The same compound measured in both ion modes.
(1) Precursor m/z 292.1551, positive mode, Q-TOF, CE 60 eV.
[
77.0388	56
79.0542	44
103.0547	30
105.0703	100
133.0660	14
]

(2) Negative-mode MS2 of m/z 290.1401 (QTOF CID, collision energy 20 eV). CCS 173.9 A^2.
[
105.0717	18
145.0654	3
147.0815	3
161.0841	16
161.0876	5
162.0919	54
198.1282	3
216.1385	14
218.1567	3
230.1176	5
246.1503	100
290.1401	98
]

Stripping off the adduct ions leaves 291.1478 from 292.1551 as [M+H]+; 291.1474 from 290.1401 as [M-H]-.
Question: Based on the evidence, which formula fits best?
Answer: C16H21NO4
Question: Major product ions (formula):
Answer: from the [M+H]+ precursor, 133.0660 C9H9O+, 105.0703 C8H9+, 103.0547 C8H7+, 77.0388 C6H5+
Question: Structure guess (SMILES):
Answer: Cc1cccc(C(=O)N(CC(=O)O)C2CCOCC2)c1C
